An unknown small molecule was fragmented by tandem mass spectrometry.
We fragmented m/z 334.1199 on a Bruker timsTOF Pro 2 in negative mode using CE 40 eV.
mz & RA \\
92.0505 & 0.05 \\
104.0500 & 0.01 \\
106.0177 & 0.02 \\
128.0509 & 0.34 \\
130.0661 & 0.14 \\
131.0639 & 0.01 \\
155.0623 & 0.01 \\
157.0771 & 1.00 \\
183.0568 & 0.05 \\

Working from [M-H]-: M = 334.1199 + 1.0073 = 335.1272 Da.
Entry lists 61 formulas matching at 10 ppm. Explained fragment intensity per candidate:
C19H17N3O3 +0.6 ppm, 99%
C12H17N9OS -1.5 ppm, 100%
C9H15F2N9O3 +1.7 ppm, 100%
The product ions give C19H17N3O3 and C12H17N9OS the same support; formula: C19H17N3O3 (+0.6 ppm, RDBE 13).
What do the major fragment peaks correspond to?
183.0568 C11H7N2O-, loss of C8H9NO2
157.0771 C10H9N2-, loss of C9H7NO3
130.0661 C9H8N-, loss of C10H8N2O3
128.0509 C9H6N-, loss of C10H10N2O3
Compound: O=C(Cc1cnn(-c2ccccc2)c1)NCc1ccc(C(=O)O)cc1; Formula: C19H17N3O3
